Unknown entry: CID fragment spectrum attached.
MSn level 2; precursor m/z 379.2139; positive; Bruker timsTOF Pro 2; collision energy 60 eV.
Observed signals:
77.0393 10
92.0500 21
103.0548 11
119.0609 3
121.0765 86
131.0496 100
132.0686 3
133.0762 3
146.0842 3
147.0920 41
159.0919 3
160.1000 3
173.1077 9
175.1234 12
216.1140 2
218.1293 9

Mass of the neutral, [M+H]+ basis: 379.2139 - 1.0073 = 378.2066 Da
Formula: C22H26N4O2, +2.8 ppm, RDBE 12 (one of 51 candidates at 10 ppm).
MS2 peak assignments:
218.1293 C12H16N3O+, loss of C10H11NO
175.1234 C11H15N2+, loss of C11H12N2O2
173.1077 C11H13N2+, loss of C11H14N2O2
147.0920 C9H11N2+, loss of C13H16N2O2
131.0496 C9H7O+, loss of C13H20N4O
121.0765 C7H9N2+, loss of C15H18N2O2
103.0548 C8H7+, loss of C14H20N4O2
92.0500 C6H6N+, loss of C16H21N3O2
77.0393 C6H5+, loss of C16H22N4O2; phenyl
Proposed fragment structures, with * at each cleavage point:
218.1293 *C(=O)NC1CCN(c2ccc(C)cn2)CC1
175.1234 *C1CCN(c2ccc(C)cn2)CC1
173.1077 *C1CCN(c2ccc(C)cn2)CC1
131.0496 *Cc1cc2ccccc2o1
In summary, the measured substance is Cc1ccc(N2CCC(NC(=O)N(C)Cc3cc4ccccc4o3)CC2)nc1, of composition C22H26N4O2.
